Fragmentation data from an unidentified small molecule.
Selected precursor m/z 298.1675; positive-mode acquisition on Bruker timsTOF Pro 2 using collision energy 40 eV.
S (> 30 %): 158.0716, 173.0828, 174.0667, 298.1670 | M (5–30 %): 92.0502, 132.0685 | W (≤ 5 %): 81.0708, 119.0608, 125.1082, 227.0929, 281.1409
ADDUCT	[M+H]+
FORMULA	C16H19N5O
SMILES	Cc1ccc2ncc(-c3noc(C4CCCC(N)C4)n3)n2c1
NAME	rac-(1R,3S)-3-(3-{6-methylimidazo[1,2-a]pyridin-3-yl}-1,2,4-oxadiazol-5-yl)cyclohexan-1-amine
